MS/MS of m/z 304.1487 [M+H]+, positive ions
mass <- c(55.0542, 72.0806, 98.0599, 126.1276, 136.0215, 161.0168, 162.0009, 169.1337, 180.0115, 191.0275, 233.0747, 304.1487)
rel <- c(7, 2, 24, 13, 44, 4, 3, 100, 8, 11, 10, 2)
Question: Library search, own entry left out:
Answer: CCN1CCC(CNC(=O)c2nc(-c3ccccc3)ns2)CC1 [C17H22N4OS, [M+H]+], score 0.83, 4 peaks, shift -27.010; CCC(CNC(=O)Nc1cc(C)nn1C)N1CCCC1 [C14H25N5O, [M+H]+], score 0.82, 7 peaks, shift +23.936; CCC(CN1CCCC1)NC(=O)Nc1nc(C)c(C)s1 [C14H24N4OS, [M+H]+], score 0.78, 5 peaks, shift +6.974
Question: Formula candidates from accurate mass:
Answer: C8H23ClFN7S (+2.0 ppm), C14H26NO2PS (-2.5 ppm), C16H21N3OS (+2.9 ppm), C14H23FNO3P (+4.8 ppm); 14 CHNOPSFCl formulas within 5 ppm
Question: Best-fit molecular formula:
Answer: C16H21N3OS
Question: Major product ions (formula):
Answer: 169.1337 C9H17N2O+, 136.0215 C7H6NS+, 98.0599 C5H8NO+
Question: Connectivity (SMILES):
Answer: O=C(NCCCCN1CCCC1)c1nc2ccccc2s1
Question: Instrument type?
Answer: Orbitrap ID-X
Question: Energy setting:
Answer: NCE 45%
